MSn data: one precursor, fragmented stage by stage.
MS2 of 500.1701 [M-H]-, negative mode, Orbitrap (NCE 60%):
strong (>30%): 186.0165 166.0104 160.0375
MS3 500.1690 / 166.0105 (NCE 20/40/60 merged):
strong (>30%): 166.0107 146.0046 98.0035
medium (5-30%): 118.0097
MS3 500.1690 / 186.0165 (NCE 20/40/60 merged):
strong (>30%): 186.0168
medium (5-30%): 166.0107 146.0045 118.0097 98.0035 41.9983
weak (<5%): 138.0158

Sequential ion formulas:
C28H21F3N5O-, minus C20H19FN4 gives C8H2F2NO-
FORMULA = C28H22F3N5O
SMILES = Cc1ccc(C(=O)Nc2cccc(C(F)(F)F)c2)cc1-c1ccc2c(-c3cnn(C4CC4)c3)n[nH]c2c1
NAME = FGFR1/DDR2 inhibitor 1
